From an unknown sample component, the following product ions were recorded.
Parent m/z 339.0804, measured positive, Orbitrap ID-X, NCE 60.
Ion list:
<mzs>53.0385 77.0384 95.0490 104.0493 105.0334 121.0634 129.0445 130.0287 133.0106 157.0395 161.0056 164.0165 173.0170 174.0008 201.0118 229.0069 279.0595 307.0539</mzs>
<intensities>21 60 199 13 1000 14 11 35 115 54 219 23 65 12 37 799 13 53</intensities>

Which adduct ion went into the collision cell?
[M+H]+
Candidate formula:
C18H14N2O3S
Connectivity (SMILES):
COC(=O)Nc1nc(-c2ccccc2)c(C(=O)c2ccccc2)s1
